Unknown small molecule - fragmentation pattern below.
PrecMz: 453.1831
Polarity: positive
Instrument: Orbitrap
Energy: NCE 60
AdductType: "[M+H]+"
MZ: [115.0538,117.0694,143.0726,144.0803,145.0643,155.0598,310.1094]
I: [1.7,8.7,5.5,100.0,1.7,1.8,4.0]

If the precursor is [M+H]+, then M = 453.1831 - 1.0073 = 452.1758 Da.
119 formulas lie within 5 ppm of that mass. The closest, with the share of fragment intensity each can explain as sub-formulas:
C22H26F2N2O6 -0.2 ppm, 100%
C18H22F6N6O -0.2 ppm, 100%
C19H29N6O3PS -0.3 ppm, 100%
C26H21FN6O -0.6 ppm, 100%
Although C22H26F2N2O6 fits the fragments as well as C26H21FN6O does, the formula is C26H21FN6O (-0.6 ppm, RDBE 19).
Can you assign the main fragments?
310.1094 C16H13FN5O+, loss of C10H9N
144.0803 C10H10N+, loss of C16H12FN5O
Suggested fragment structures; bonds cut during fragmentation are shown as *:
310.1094 *n1ccc2c(nnc3c(-c4ccc(F)cc4)c(CC)nn32)c1=O
144.0803 *CCc1c[nH]c2ccccc12
Assigned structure n12nc(CC)c(-c3ccc(F)cc3)c1nnc1c(=O)n(CCc3c[nH]c4ccccc34)ccc12; molecular formula C26H21FN6O.
Assigned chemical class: Organoheterocyclic compounds > Azoles > Pyrazoles
